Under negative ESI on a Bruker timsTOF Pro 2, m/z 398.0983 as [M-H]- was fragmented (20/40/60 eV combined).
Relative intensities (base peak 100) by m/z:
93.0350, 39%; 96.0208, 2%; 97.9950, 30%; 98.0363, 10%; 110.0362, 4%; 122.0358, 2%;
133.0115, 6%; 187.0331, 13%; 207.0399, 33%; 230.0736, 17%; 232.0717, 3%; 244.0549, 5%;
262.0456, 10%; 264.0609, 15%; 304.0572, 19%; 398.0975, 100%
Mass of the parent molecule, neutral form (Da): 399.1053. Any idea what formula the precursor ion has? C20H17FN3O3S-. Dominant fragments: 304.0572 C14H11FN3O2S-; 207.0399 C10H8FN2S-; 93.0350 C6H5O-. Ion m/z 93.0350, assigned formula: C6H5O-. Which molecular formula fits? C20H18FN3O3S. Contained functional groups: amide; benzene ring; thiazole; aryl fluoride. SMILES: O=C(COc1ccccc1)NCC(=O)Nc1ncc(Cc2ccccc2F)s1.
